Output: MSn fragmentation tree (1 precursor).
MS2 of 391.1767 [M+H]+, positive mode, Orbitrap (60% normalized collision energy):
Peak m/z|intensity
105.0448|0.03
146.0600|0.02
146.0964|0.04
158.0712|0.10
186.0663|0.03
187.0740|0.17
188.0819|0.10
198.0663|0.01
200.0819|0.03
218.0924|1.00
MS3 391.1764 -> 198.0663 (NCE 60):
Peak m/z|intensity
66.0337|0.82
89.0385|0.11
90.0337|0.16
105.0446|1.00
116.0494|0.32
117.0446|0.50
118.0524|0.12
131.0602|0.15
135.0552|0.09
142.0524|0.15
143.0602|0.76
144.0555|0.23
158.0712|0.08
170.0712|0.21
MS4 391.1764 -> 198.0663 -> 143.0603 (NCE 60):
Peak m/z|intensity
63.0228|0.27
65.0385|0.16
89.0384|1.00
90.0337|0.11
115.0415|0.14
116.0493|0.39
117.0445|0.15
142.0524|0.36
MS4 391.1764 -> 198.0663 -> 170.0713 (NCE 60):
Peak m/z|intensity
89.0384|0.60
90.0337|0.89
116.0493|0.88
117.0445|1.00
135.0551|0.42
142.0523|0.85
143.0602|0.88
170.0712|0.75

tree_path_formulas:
C22H23N4O3+ -(C11H15NO2)-> C11H8N3O+ -(C2HNO)-> C9H7N2+
C22H23N4O3+ -(C11H15NO2)-> C11H8N3O+ -(CO)-> C10H8N3+
1. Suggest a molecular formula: C22H22N4O3
2. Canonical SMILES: COCc1cc(=O)n(CC(=O)Nc2ccc3c(c2)CCC3)c(-c2ccncc2)n1
